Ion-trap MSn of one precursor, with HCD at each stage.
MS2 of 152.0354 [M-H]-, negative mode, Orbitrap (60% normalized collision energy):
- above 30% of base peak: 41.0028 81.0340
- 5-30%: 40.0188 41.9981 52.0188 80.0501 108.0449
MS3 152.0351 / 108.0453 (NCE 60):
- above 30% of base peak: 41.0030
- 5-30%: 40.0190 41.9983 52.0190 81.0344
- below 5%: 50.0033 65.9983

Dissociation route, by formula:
C7H6NO3-, minus CO2 gives C6H6NO-
{"formula": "C7H7NO3", "name": "4-cyclopropyl-1,3-oxazole-5-carboxylic acid", "smiles": "c1nc(C2CC2)c(C(=O)O)o1"}
